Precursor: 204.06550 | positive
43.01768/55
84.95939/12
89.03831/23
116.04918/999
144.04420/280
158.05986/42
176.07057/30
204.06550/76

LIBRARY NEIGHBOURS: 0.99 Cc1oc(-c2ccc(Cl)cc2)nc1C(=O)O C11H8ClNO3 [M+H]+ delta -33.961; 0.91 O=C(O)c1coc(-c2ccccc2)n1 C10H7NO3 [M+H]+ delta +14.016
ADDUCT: [M+H]+
FORMULA: C11H9NO3
PRECURSOR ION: C11H10NO3+
FRAGMENTS: 158.05986 C10H8NO+; 144.04420 C9H6NO+; 116.04918 C8H6N+
NEUTRAL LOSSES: CH2O2 (formic acid (or H2O + CO)) to 158.05986
SMILES: Cc1oc(-c2ccccc2)nc1C(=O)O
INSTRUMENT: Orbitrap ID-X
COLLISION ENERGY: NCE 45%
